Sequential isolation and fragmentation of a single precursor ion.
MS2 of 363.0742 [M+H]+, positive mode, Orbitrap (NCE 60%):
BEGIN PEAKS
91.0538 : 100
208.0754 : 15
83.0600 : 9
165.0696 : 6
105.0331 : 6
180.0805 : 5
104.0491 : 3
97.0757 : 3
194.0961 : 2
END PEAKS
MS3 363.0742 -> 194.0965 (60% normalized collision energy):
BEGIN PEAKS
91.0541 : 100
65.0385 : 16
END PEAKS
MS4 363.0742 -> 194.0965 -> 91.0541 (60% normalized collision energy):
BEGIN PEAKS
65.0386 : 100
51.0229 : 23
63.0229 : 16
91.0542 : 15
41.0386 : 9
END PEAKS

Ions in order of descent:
C16H16N2O6P+ -(C2H4NO6P)-> C14H12N+ -(C7H5N)-> C7H7+
FORMULA: C16H15N2O6P
CLASS: Benzene and substituted derivatives / Diphenylmethanes
SMILES: c1cccc(C2(c3ccccc3)NC(=O)N(COP(=O)(O)O)C2=O)c1
NAME: Fosphenytoin
